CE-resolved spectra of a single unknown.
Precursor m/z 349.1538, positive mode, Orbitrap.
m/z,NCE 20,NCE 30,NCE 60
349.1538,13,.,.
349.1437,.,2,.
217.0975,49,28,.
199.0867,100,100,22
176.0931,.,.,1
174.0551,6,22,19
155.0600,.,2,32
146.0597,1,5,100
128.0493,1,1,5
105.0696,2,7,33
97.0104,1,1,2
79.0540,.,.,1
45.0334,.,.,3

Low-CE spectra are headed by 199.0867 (C12H11N2O+); high-CE spectra are headed by 146.0597 (C9H8NO+).
1. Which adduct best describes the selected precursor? [M+H]+
2. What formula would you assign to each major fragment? 217.0975 C12H13N2O2+, 199.0867 C12H11N2O+, 174.0551 C10H8NO2+, 155.0600 C10H7N2+, 146.0597 C9H8NO+, 105.0696 C8H9+
3. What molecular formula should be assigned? C21H20N2O3
4. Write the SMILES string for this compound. Cc1ccc(CC(=O)OCCNC(=O)c2ccc3ccccc3n2)cc1
